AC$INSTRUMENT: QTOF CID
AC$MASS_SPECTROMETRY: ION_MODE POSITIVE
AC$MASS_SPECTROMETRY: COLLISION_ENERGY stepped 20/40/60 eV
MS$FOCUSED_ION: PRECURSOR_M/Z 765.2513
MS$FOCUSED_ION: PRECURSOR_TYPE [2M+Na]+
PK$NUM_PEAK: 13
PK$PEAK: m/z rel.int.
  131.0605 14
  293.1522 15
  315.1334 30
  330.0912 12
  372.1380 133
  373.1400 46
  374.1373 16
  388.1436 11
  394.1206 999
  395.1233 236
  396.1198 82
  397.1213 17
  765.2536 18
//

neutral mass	371.1304
formula	C19H21N3O3S
groups	amide; aniline nitrogen; nitrile; sulfonamide; benzene ring
smiles	c1ccccc1N(C(=O)CN(c1cccc(C#N)c1)S(C)(=O)=O)C(C)C
